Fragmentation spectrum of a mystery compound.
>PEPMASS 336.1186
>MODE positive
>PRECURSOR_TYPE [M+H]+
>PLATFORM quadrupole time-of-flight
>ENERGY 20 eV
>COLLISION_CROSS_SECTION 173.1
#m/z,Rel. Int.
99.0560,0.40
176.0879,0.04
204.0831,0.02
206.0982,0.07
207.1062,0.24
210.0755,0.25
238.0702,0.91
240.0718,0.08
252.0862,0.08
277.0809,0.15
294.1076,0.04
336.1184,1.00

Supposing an [M+H]+ ion, M works out to 336.1186 - 1.0073 = 335.1113 Da.
The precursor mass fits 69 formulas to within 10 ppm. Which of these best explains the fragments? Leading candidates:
C13H19F2N3O3S -0.6 ppm, 100%
C8H20ClF2N7OS +2.0 ppm, 100%
C16H18FN3O2S +2.8 ppm, 100%
C10H20F3N3O4S -4.0 ppm, 99%
C13H16F3N3O4 +6.1 ppm, 100%
In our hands C16H18FN3O2S and C13H16F3N3O4 covered the product ions equally; we went with C16H18FN3O2S (+2.8 ppm, RDBE 9).
Product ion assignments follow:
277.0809 C14H14FN2OS+, loss of C2H5NO
238.0702 C12H13FNOS+, loss of C4H6N2O
210.0755 C11H13FNS+, loss of C5H6N2O2
207.1062 C12H14FNO+, loss of C4H5N2OS
99.0560 C4H7N2O+, loss of C12H12FNOS
Substructures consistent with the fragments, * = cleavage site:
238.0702 *SC1CCCN(c2ccc(F)cc2C)C1=O
207.1062 *C1CCCN(c2ccc(F)cc2C)C1=O
99.0560 *Cc1noc(C)n1
Spectrum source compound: Cc1nc(CSC2CCCN(c3ccc(F)cc3C)C2=O)no1, C16H18FN3O2S.
